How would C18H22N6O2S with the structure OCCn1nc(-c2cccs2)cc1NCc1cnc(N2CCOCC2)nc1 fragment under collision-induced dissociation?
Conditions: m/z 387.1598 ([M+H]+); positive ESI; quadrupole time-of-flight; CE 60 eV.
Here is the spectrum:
strong (>30%): 178.098 [C9H12N3O+]
medium (5-30%): 80.050 107.061 123.056 [C6H7N2O+] 133.064 134.072 [C7H8N3+]
weak (<5%): 85.053 93.046 [C5H5N2+] 121.076 148.087 [C8H10N3+] 149.071 [C8H9N2O+] 151.087
Collision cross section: 203.7
